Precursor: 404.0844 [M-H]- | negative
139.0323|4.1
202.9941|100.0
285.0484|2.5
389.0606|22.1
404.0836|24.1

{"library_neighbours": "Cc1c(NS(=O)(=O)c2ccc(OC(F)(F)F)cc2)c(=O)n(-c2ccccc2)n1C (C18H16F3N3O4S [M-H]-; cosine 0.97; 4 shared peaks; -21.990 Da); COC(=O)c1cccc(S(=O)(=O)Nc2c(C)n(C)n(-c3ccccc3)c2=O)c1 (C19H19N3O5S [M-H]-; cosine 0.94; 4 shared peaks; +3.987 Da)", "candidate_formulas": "C19H20ClN3O3S (+0.7 ppm), C19H18Cl2FN5 (-1.6 ppm), C9H20F4N3O8P (-1.8 ppm), C20H15N5O3S (+5.2 ppm); 190 CHNOPSFCl formulas within 10 ppm", "formula": "C19H20ClN3O3S", "fragments": "389.0606 C18H16ClN3O3S-; 202.9941 C8H8ClO2S-; 139.0323 C8H8Cl-", "neutral_losses": "CH3 (a methyl radical) to 389.0606", "smiles": "Cc1cc(S(=O)(=O)Nc2c(C)n(C)n(-c3ccccc3)c2=O)c(C)cc1Cl", "instrument": "Bruker timsTOF Pro 2", "collision_energy": "20 eV", "ccs": "193.8"}
